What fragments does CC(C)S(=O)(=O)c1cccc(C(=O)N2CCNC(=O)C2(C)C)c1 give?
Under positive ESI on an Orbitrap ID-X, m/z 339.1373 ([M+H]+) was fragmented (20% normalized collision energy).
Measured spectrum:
44.0493 (195)  58.0649 (145)  111.0913 (106)  112.0752 (43)  174.0910 (42)  190.0860 (137)  191.0892 (80)  211.0422 (240)  245.0741 (147)  253.1002 (122)  254.0844 (494)  268.0997 (79)  296.0948 (52)  311.1424 (1000)  339.1384 (266)
